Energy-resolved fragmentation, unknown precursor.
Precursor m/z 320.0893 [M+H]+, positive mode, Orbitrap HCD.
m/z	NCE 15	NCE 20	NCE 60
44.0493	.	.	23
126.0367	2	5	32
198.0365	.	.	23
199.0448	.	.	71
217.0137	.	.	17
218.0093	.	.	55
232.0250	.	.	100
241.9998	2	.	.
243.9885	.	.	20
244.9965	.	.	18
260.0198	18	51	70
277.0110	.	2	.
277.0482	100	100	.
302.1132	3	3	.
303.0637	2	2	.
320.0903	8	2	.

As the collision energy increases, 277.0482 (C13H13N2OS2+) gives way to 232.0250 (C12H10NS2+) as the dominant ion.
- Which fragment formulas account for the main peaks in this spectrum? 277.0482 C13H13N2OS2+, 260.0198 C13H10NOS2+, 244.9965 C12H7NOS2+, 243.9885 C12H6NOS2+, 232.0250 C12H10NS2+, 218.0093 C11H8NS2+, 217.0137 C12H9S2+, 126.0367 C6H8NS+
- Deduce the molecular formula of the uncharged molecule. C15H17N3OS2
- Annotation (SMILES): Cc1ccsc1C1NC(=O)c2c(sc3c2CCN(C)C3)N1
